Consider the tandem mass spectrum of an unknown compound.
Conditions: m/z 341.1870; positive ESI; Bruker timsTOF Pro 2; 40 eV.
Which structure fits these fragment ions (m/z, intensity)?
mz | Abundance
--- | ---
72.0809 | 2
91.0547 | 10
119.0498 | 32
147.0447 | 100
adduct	[M+H]+
formula	C20H24N2O3
groups	amide; tertiary amine; benzene ring; pyrrolidine; furan
smiles	Cc1ccc(C(CNC(=O)c2ccc3c(c2)COC3)N2CCCC2)o1
name	N-[2-(5-methylfuran-2-yl)-2-(pyrrolidin-1-yl)ethyl]-1,3-dihydro-2-benzofuran-5-carboxamide
